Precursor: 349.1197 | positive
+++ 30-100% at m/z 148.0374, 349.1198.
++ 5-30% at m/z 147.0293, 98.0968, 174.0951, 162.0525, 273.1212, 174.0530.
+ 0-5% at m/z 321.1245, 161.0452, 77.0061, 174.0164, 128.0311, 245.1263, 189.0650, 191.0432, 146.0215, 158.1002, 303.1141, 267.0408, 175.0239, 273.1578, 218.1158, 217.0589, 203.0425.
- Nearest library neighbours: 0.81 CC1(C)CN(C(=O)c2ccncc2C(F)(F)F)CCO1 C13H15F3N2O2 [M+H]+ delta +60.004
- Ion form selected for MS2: [M+H]+
- Formula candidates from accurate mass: C15H19F3N2O2S (+1.4 ppm), C20H17ClN4 (-5.0 ppm), C9H22ClFN6O3S (-6.4 ppm), C17H17F5O2 (-7.0 ppm), C11H24O10S (+9.8 ppm); 98 CHNOPSFCl formulas within 10 ppm
- Chemical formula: C15H19F3N2O2S
- Best-matching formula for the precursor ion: C15H20F3N2O2S+
- Exercise: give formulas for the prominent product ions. 174.0951 C8H16NOS+, 148.0374 C6H5F3N+, 98.0968 C6H12N+
- Structure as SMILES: CCC1(CC)CN(C(=O)c2ccncc2C(F)(F)F)CCS1=O
- MS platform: Bruker timsTOF Pro 2
- Energy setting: 20/40/60 eV combined
- CCS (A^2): 176.1
